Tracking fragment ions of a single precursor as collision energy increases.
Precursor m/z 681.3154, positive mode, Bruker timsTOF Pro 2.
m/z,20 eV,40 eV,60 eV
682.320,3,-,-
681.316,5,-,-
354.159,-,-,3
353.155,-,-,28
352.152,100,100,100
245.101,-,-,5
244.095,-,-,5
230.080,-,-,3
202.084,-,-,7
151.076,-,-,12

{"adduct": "[2M+Na]+", "fragments": "352.152 C19H23NNaO4+; 151.076 C9H11O2+", "formula": "C19H23NO4", "smiles": "COc1ccc(CN(C)C(=O)COc2ccc(C)cc2)c(OC)c1"}
